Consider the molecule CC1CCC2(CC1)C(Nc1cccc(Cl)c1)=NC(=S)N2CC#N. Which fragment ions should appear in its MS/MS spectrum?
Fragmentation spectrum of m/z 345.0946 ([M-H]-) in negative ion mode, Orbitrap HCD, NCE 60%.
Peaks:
strong (>30%): 57.975 [CNS-] 318.084 [C16H17ClN3S-]
medium (5-30%): 126.011 [C6H5ClN-] 151.006 [C7H4ClN2-]
weak (<5%): 272.096 [C15H15ClN3-] 275.028 [C13H10ClN3S-]
